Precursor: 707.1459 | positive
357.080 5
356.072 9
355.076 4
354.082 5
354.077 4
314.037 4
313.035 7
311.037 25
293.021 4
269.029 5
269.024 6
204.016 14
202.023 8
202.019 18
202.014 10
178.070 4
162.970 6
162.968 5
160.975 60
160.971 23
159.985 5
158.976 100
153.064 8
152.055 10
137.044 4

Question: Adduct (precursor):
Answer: [2M+H]+
Question: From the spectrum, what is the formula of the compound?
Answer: C16H17Cl2N3O2
Question: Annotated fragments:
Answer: 354.077 C16H18Cl2N3O2+; 269.024 C12H11Cl2N2O+; 159.985 C7H6Cl2+; 158.976 C7H5Cl2+
Question: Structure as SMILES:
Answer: CC(N)CC(=O)Nc1ccc(=O)n(Cc2ccc(Cl)c(Cl)c2)c1
Question: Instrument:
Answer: Bruker timsTOF Pro 2
Question: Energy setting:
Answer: 60 eV
Question: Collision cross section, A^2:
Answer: 253.3
